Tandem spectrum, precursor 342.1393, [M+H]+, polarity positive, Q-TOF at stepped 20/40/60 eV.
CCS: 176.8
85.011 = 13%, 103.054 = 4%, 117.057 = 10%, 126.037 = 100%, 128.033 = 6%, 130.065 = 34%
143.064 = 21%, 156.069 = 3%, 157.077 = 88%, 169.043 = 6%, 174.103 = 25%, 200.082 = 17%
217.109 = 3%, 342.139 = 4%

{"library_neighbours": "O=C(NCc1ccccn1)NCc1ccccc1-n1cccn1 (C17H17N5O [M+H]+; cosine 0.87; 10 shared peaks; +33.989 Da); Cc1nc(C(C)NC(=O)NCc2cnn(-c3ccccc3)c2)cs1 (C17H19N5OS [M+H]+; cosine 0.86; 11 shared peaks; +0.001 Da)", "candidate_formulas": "C8H19F4N5O5 (-0.6 ppm), C9H21ClFN9S (+2.1 ppm), C17H19N5OS (+2.9 ppm), C16H21ClFN3O2 (+4.1 ppm), C11H24N3O7P (-9.3 ppm); 56 CHNOPSFCl formulas within 10 ppm", "formula": "C17H19N5OS", "smiles": "c1(CNC(=O)NC(C)c2csc(C)n2)ccccc1-n1cccn1"}
